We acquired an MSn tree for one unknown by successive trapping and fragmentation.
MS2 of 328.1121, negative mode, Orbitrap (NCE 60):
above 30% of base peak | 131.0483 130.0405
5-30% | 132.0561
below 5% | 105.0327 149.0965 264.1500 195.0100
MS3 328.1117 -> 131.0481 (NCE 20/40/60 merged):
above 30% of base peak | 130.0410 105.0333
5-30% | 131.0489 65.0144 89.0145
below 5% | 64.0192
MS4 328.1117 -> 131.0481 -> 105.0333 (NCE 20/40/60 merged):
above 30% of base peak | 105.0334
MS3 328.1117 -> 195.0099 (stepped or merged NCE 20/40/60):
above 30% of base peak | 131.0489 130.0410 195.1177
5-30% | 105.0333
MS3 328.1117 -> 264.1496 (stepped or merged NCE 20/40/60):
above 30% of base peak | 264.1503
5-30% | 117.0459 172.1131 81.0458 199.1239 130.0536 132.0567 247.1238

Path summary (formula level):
C17H18N3O2S- -(C10H13O2S)-> C7H5N3- -(C2H2)-> C5H3N3-
C17H18N3O2S- -(C10H13)-> C7H5N3O2S-
Adduct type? [M-H]-. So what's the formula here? C17H19N3O2S. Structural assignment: Cc1cc(C)c(C)c(S(=O)(=O)Nc2ccn3nccc3c2)c1C.
